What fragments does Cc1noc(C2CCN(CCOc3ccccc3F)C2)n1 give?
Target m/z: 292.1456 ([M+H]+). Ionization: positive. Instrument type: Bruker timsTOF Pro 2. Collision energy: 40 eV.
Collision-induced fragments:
68.050 91 C4H6N+
82.066 99 C5H8N+
83.025 99
83.061 100 C4H7N2+
91.055 90
94.066 147
95.034 85
96.081 999 C6H10N+
97.089 243 C6H11N+
111.057 219
124.077 136
125.075 288
139.057 223 C8H8FO+
168.083 131 C9H11FNO+
180.114 105
208.114 85 C12H15FNO+
Ion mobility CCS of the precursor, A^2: 167.4
